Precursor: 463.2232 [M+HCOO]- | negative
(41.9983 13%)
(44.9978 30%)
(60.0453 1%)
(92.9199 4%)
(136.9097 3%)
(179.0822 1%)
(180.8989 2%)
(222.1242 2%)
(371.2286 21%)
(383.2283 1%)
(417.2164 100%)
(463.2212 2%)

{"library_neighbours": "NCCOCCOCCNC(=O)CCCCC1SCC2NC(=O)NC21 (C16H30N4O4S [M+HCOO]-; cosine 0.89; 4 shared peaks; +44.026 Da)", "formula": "C18H34N4O5S", "class": "Organoheterocyclic compounds / Biotin and derivatives", "groups": "amide, primary amine, urea, thioether", "smiles": "NCCOCCOCCOCCNC(=O)CCCCC1SCC2NC(=O)NC21", "name": "Biotin-PEG3-Amine", "instrument": "Orbitrap ID-X, MSn scans merged into one pseudo-MS2", "collision_energy": "merged NCE 15/20/40/60"}
